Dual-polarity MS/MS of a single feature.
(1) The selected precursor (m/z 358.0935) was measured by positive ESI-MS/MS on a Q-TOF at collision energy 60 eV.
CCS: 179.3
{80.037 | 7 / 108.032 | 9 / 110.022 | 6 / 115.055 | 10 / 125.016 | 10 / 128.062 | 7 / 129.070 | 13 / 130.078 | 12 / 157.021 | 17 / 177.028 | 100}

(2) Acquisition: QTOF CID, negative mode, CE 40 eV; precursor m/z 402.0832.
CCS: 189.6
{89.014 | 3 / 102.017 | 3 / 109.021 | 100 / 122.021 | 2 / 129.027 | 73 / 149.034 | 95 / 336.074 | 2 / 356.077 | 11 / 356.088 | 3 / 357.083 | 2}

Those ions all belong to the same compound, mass 357.0862 from 358.0935 as [M+H]+, 357.0850 from 402.0832 as [M+HCOO]-.
FORMULA: C16H15ClF3N3O
FRAGMENTS: from the [M+H]+ precursor, 129.070 C10H9+; 115.055 C9H7+; 80.037 C4H4N2+
SMILES: O=C(NCC1(c2cccc(Cl)c2)CC1)c1cnn(CC(F)(F)F)c1
